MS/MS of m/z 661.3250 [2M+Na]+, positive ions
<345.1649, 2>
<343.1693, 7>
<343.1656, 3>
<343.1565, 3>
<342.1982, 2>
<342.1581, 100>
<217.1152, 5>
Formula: C20H21N3O
Instrument: Bruker timsTOF Pro 2
Collision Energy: 40 eV
Ccs: 257.0
